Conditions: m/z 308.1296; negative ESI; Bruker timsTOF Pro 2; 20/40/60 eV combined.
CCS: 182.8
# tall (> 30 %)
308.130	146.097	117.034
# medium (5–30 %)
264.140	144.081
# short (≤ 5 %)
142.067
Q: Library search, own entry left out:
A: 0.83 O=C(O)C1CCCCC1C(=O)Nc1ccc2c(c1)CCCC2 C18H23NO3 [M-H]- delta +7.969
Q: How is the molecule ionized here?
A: [M-H]-
Q: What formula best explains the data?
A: C19H19NO3
Q: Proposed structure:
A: c1cc2c(cc1C)N(C(=O)Cc1ccc(C(=O)O)cc1)CCC2
